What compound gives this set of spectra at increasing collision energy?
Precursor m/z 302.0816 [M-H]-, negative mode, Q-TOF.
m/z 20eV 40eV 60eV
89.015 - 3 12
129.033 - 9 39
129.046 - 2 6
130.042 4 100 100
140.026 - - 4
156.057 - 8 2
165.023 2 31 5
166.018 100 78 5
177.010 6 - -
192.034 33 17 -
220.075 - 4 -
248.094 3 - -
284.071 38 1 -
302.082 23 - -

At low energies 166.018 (C7H5ClN3-) dominates the spectrum; 130.042 (C7H4N3-) does so at high energies.
FRAGMENTS: 284.071 C14H11ClN5-; 192.034 C9H7ClN3-; 166.018 C7H5ClN3-; 165.023 C8H6ClN2-; 130.042 C7H4N3-; 89.015 C5HN2-
FORMULA: C14H14ClN5O
SMILES: n1c(C)c(C#N)cc(Cl)c1NC1CC(O)C1n1cccn1
NAME: 5-chloro-6-{[(1S,2R,3R)-3-hydroxy-2-(1H-pyrazol-1-yl)cyclobutyl]amino}-2-methylpyridine-3-carbonitrile
